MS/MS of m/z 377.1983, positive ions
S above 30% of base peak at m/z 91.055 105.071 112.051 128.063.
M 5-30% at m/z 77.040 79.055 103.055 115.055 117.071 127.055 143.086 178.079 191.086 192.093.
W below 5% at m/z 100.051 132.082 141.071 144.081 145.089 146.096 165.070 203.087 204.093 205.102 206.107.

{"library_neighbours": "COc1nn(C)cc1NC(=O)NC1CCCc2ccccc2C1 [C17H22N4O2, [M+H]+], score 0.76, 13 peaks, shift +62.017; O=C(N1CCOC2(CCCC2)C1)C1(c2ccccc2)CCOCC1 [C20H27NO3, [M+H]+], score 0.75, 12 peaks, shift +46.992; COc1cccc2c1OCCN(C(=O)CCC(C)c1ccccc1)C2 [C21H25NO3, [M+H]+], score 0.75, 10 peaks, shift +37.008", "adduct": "[M+H]+", "candidate_formulas": "C13H26FN8O2P (+2.6 ppm), C22H24N4O2 (+2.9 ppm), C12H28N10S2 (-7.9 ppm); 67 CHNOPSFCl formulas within 10 ppm", "formula": "C22H24N4O2", "fragments": "178.079 C14H10+; 143.086 C11H11+; 128.063 C10H8+; 127.055 C10H7+; 115.055 C9H7+; 112.051 C4H6N3O+; 105.071 C8H9+; 91.055 C7H7+", "smiles": "CC1C(c2ccccc2)c2ccccc2CCN1C(=O)Cn1ncn(C)c1=O", "instrument": "Bruker timsTOF Pro 2", "collision_energy": "60 eV", "ccs": "187.8"}
